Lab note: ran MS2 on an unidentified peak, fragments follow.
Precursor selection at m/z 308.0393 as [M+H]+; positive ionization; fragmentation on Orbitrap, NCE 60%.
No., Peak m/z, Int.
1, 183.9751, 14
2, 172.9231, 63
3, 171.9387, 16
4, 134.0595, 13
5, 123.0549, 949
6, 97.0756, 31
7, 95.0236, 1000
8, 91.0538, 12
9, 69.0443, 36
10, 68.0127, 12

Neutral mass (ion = [M+H]+): 308.0393 - 1.0073 = 307.0320 Da.
The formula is C13H14BrN3O (0.0 ppm, RDBE 8).
Explaining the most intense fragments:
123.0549 C6H7N2O+, loss of C7H8BrN
97.0756 C5H9N2+, loss of C8H6BrNO
95.0236 C4H3N2O+, loss of C9H12BrN
69.0443 C3H5N2+, loss of C10H10BrNO
Verdict: CCn1cc(C(=O)Nc2ccc(Br)c(C)c2)cn1 (formula C13H14BrN3O).
